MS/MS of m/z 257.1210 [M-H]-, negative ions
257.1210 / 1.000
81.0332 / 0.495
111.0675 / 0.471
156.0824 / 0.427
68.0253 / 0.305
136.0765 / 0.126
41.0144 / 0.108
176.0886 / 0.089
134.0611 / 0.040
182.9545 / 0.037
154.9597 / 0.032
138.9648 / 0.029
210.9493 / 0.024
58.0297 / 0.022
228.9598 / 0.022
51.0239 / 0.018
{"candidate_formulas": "C14H15FN4 (+0.8 ppm), C10H20F2O5 (+1.5 ppm), C13H22O3S (-2.7 ppm), C6H19FN6O2S (+3.3 ppm), C11H16F2N4O (-3.6 ppm)", "formula": "C11H16F2N4O", "fragments": "111.0675 C4H7N4-; 81.0332 C3H3N3-; 68.0253 C2H2N3-", "smiles": "CN(Cc1ncn[nH]1)C(=O)C1CCC(F)(F)CC1", "instrument": "Orbitrap ID-X, MSn scans merged into one pseudo-MS2", "collision_energy": "stepped or merged NCE 20/30/40/60"}
